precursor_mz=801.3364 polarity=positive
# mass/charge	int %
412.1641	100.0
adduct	[2M+Na]+
neutral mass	389.1739
formula	C23H23N3O3
precursor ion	C46H46N6NaO6+
fragments	412.1641 C23H23N3NaO3+
instrument	Bruker timsTOF Pro 2
collision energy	20/40/60 eV combined
ccs	275.5
